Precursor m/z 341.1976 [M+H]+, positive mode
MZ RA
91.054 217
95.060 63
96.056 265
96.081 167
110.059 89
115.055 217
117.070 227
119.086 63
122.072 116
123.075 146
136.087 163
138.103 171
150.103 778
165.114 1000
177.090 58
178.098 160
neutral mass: 340.1899
formula: C19H24N4O2
fragments: 165.114 C8H13N4+, 150.103 C8H12N3+, 96.056 C4H6N3+
smiles: O=C(COc1ccc2c(c1)CCC2)NCc1nnc2n1CCCCC2
instrument: Bruker timsTOF Pro 2
collision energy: 60 eV
ccs: 182.5
